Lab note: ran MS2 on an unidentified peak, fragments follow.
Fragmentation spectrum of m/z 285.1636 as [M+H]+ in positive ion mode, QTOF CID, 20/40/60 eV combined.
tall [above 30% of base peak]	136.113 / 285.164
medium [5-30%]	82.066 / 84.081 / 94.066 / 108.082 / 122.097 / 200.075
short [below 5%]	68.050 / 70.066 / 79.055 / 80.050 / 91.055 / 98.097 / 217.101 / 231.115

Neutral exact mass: 284.1558
Ion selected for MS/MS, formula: C14H25N2O2S+
Give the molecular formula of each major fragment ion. 136.113 C9H14N+, 84.081 C5H10N+, 82.066 C5H8N+
Suggest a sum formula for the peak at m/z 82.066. C5H8N+
To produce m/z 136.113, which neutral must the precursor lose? C5H11NO2S
Diagnostic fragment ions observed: 84.081 = tetrahydropyridinium (piperidine type)
State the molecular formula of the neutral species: C14H24N2O2S
Rings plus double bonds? 4
Which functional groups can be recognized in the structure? tertiary amine, sulfonamide, piperidine, alkyne
SMILES: CC#CCN1CCCC(S(=O)(=O)NC2CCCC2)C1
